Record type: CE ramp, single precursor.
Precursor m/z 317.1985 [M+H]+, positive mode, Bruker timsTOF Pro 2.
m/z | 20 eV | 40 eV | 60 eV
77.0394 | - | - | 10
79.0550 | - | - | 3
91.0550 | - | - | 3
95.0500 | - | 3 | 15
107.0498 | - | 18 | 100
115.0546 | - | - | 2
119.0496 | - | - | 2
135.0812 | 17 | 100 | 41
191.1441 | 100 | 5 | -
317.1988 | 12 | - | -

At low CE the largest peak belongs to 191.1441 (C13H19O+); by high CE, 107.0498 (C7H7O+) is largest.
Fragments: 191.1441 C13H19O+; 135.0812 C9H11O+; 107.0498 C7H7O+; 95.0500 C6H7O+
Formula: C17H24N4O2
Name: 2-methyl-2-[4-(2-methylpropoxy)phenyl]-N-[(4H-1,2,4-triazol-3-yl)methyl]propanamide
Smiles: CC(C)COc1ccc(C(C)(C)C(=O)NCc2nnc[nH]2)cc1
